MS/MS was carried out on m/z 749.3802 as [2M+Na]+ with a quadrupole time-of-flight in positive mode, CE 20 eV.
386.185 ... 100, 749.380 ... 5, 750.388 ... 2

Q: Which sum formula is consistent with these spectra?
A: C22H25N3O2
Q: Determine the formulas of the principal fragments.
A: 386.185 C22H25N3NaO2+
